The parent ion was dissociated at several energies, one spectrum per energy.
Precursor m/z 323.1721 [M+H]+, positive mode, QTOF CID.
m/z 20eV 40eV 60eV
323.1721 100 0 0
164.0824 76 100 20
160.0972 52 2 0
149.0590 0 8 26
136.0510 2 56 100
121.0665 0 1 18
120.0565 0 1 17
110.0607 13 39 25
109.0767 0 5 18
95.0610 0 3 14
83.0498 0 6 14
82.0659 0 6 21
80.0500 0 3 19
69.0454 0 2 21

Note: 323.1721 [C15H23N4O4+] is the top peak at low CE, replaced by 136.0510 [C6H6N3O+] once the energy is high.
Formula	C15H22N4O4
Smiles	COCC1(C(=O)O)CCN(C(=O)Nc2cn(C)nc2C2CC2)C1
